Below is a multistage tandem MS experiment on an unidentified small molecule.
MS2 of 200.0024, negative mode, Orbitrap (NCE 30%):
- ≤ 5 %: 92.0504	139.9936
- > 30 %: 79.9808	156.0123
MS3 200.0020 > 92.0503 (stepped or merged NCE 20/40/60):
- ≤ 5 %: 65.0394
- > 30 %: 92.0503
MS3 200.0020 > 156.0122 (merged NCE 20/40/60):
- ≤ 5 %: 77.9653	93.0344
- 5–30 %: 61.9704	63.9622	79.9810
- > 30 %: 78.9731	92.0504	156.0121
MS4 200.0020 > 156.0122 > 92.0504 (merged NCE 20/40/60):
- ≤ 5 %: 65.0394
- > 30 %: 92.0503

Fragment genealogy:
C7H6NO4S- -(CO2)-> C6H6NO2S-
{"adduct": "[M-H]-", "formula": "C7H7NO4S", "name": "4-Sulfamoylbenzoic acid", "smiles": "NS(=O)(=O)c1ccc(C(=O)O)cc1"}
